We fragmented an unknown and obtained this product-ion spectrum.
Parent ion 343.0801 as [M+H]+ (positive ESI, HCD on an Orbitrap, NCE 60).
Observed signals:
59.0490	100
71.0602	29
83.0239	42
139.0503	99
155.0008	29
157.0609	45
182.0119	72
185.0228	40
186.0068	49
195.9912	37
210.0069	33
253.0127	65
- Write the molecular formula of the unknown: C13H15ClN4O5
- What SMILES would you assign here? COCCOc1cnn(-c2nc(OC)cc(OC)n2)c(=O)c1Cl
